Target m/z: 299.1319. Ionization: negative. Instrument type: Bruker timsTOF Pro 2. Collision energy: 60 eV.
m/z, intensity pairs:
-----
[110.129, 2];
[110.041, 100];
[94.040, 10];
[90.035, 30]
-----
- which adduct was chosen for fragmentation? [M-H]-
- Uncharged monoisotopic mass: 300.1386
- Formula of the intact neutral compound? C16H17FN4O
- Inferred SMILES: O=C(Nc1cccc(F)c1)C1CCN(c2cnccn2)CC1
